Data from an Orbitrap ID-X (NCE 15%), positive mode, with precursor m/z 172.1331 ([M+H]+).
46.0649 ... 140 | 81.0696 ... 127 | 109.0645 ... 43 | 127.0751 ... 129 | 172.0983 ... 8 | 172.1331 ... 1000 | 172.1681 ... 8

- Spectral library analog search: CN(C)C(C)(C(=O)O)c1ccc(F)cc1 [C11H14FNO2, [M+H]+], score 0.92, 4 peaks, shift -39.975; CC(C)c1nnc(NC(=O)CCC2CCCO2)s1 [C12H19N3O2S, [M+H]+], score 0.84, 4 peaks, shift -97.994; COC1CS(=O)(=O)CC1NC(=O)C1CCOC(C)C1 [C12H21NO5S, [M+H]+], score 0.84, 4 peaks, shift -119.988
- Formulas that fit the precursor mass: C9H17NO2 (-0.6 ppm)
- What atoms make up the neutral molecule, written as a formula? C9H17NO2
- Can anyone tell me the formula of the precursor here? C9H18NO2+
- Assign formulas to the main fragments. 127.0751 C7H11O2+, 109.0645 C7H9O+, 81.0696 C6H9+, 46.0649 C2H8N+
- What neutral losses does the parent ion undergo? C2H7N (dimethylamine or ethylamine) to 127.0751
- Substructures: carboxylic acid; tertiary amine
- Structure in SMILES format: CN(C)C1CCCC(C(=O)O)C1
